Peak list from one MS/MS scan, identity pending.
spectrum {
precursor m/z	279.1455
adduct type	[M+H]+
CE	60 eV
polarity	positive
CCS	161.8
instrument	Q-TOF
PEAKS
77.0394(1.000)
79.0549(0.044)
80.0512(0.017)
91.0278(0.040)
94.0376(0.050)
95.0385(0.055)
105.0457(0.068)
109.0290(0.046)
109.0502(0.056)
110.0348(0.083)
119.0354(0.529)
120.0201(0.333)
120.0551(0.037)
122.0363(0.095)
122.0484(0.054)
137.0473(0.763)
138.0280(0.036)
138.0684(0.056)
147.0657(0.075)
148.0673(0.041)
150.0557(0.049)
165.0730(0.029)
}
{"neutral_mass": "278.1379", "precursor_ion": "C13H19N4O3+", "fragments": "137.0473 C5H5N4O+; 119.0354 C5H3N4+; 77.0394 C6H5+", "formula": "C13H18N4O3", "rdbe": "7", "groups": "alcohol, pyrazole, pyrimidine", "smiles": "CCn1ncc2c(=O)n(CC(O)C3(O)CCC3)cnc21"}
